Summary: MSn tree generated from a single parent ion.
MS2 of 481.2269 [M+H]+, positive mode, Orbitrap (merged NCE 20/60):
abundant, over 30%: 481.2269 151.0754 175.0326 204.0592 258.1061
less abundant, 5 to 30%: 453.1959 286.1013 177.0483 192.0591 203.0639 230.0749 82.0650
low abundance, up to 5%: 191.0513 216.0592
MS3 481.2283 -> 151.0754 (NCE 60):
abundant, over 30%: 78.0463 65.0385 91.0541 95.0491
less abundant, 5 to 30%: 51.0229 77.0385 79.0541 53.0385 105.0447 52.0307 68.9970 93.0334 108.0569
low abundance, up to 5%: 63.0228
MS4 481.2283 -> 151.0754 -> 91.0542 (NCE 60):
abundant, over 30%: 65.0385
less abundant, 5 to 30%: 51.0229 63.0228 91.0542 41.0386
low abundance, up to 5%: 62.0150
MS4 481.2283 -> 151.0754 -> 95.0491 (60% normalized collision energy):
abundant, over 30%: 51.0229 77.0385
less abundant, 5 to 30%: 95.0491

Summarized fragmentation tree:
C26H33N4O3S+ -(C17H22N4OS)-> C9H11O2+ -(C2H4O2)-> C7H7+
C26H33N4O3S+ -(C17H22N4OS)-> C9H11O2+ -(C3H4O)-> C6H7O+
Formula: C26H32N4O3S
Name: 1-{2-CYCLOBUTYL-5-METHYLTHIENO[3,4-D]PYRIMIDIN-4-YL}-N-[(3,5-DIMETHOXYPHENYL)METHYL]PIPERIDINE-4-CARBOXAMIDE
Smiles: COc1cc(CNC(=O)C2CCN(c3nc(C4CCC4)nc4csc(C)c34)CC2)cc(OC)c1
